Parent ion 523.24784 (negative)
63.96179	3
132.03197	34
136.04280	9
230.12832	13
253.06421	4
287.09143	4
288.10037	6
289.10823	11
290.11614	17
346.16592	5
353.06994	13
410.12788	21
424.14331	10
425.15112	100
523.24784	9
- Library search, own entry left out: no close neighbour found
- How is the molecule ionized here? [M-H]-
- What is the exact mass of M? 524.2570
- Candidate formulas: C21H38ClF5N4O3 (-0.3 ppm), C20H39ClFN8O3P (-0.8 ppm), C27H36N6O3S (-3.5 ppm), C22H41F5N2O2S2 (+4.1 ppm); 151 CHNOPSFCl formulas within 5 ppm
- Assigned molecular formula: C27H36N6O3S
- Unsaturation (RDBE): 13
- Assigned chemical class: Benzene and substituted derivatives / Benzenesulfonamides
- Annotation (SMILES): Cc1cnc(Nc2ccc(OCCN3CCCC3)cc2)nc1Nc1cccc(S(=O)(=O)NC(C)(C)C)c1
- Name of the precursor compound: Fedratinib
- Instrument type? Orbitrap ID-X
- CE: NCE 45
